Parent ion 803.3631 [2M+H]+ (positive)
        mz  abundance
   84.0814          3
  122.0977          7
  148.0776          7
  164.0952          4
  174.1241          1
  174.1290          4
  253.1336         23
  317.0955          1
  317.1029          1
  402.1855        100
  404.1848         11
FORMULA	C21H27N3O3S
DIAGNOSTIC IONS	84.0814 = tetrahydropyridinium (piperidine type)
SMILES	c1cc(S(=O)(=O)N2CCCCC2)ccc1CNC(=O)c1cccc(N(C)C)c1
NAME	3-(dimethylamino)-N-{[4-(piperidine-1-sulfonyl)phenyl]methyl}benzamide
INSTRUMENT	Bruker timsTOF Pro 2
COLLISION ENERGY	60 eV
CCS	272.1
